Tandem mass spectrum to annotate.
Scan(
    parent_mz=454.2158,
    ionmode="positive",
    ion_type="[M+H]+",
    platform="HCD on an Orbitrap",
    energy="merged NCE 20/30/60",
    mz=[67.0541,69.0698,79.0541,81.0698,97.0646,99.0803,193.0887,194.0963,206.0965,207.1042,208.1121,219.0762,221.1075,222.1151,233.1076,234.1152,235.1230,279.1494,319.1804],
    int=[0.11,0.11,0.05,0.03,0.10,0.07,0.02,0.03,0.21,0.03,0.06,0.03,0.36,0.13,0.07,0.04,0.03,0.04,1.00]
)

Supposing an [M+H]+ ion, M works out to 454.2158 - 1.0073 = 453.2085 Da.
Taking C25H31N3O3S from the 76 candidates at 5 ppm (-0.2 ppm error, RDBE 12).
Going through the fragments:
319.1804 C21H23N2O+, loss of C4H9NO2S
233.1076 C16H13N2+, loss of C9H19NO3S
221.1075 C15H13N2+, loss of C10H19NO3S
206.0965 C15H12N+, loss of C10H20N2O3S
97.0646 C6H9O+, loss of C19H23N3O2S
69.0698 C5H9+, loss of C20H23N3O3S
67.0541 C5H7+, loss of C20H25N3O3S
Give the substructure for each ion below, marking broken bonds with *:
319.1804 *Cc1cc(NCC2CCOCC2)c2[nH]c(-c3ccccc3)cc2c1
233.1076 *CNc1cc(C*)cc2cc(-c3ccccc3)[nH]c12
206.0965 *Cc1cc(*)c2[nH]c(-c3ccccc3)cc2c1
97.0646 *CC1CCOCC1
Pretty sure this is O=S1(=O)CCN(Cc2cc(NCC3CCOCC3)c3[nH]c(-c4ccccc4)cc3c2)CC1 - formula checks out as C25H31N3O3S.
